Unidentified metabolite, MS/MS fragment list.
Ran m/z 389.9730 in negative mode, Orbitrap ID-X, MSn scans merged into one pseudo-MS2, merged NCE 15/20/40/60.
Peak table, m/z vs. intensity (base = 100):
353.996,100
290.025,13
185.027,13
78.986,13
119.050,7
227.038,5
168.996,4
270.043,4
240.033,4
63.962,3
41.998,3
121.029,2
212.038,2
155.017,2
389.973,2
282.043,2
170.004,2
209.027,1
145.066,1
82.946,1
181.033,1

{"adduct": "[M+Cl]-", "precursor_ion": "C12H15Cl3NO5S-", "fragments": "353.996 C12H14Cl2NO5S-; 290.025 C11H13ClNO4S-; 185.027 C8H9O3S-", "neutral_losses": "ClH (hydrogen chloride) to 353.996", "formula": "C12H15Cl2NO5S", "class": "Benzenoids > Benzene and substituted derivatives > Benzenesulfonyl compounds", "smiles": "CS(=O)(=O)c1ccc(C(O)C(CO)NC(=O)C(Cl)Cl)cc1", "name": "thiamphenicol"}
